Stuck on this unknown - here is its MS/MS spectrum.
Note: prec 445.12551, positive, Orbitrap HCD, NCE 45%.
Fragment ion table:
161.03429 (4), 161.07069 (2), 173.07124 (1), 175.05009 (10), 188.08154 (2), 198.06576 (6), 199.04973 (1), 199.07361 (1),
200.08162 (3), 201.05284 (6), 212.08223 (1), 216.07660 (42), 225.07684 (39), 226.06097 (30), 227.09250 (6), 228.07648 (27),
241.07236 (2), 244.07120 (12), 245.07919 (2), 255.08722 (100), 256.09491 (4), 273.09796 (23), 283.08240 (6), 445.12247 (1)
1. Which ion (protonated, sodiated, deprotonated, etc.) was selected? [M+H]+
2. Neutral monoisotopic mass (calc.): 444.1182
3. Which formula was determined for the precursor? C22H17N6O5+
4. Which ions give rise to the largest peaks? 255.08722 C13H11N4O2+, 226.06097 C12H8N3O2+, 225.07684 C12H9N4O+
5. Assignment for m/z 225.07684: C12H9N4O+
6. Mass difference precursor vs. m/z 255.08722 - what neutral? C9H6N2O3
7. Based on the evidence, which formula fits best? C22H16N6O5
8. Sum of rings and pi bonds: 18
9. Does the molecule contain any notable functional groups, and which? methoxy; benzene ring; pyrazole; pyrimidine
10. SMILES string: COc1ccc(-n2ncc3c(=O)n(Cc4nc(-c5ccc6c(c5)OCO6)no4)cnc32)cc1
